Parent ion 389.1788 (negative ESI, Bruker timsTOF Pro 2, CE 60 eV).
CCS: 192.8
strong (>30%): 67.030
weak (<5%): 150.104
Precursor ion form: [M+HCOO]-. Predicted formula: C16H23F3N4O. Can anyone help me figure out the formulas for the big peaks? 150.104 C8H12N3-, 67.030 C3H3N2-. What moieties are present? urea; piperidine; imidazole; trifluoromethyl. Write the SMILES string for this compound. O=C(NC1CCC(C(F)(F)F)CC1)N1CCC(n2ccnc2)CC1.
